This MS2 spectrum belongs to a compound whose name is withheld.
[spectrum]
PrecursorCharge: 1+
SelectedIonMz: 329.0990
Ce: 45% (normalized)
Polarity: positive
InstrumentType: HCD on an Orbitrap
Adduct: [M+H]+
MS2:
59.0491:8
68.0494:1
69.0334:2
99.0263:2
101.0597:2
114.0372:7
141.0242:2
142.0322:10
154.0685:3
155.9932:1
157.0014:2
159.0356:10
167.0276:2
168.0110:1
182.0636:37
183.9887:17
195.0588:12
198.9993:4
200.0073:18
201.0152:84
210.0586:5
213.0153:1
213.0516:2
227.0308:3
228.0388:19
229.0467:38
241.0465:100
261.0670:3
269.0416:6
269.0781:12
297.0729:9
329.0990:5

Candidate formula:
C14H20N2O3S2
Identify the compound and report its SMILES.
CCC(Sc1nc2c(c(=O)n1CC)SC(C)C2)C(=O)OC
